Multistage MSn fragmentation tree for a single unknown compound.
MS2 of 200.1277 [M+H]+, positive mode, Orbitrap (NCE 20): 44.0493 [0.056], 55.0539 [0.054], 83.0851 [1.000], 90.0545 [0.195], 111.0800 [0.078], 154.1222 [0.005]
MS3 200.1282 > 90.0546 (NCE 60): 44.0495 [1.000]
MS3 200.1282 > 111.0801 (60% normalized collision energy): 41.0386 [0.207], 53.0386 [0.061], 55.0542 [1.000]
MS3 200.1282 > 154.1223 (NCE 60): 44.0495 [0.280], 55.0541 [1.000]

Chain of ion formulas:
C10H18NO3+ -(C7H10O)-> C3H8NO2+
C10H18NO3+ -(C3H7NO2)-> C7H11O+
C10H18NO3+ -(CH2O2)-> C9H16NO+
1. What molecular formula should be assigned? C10H17NO3
2. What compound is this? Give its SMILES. CC(NC(=O)C1CCCCC1)C(=O)O
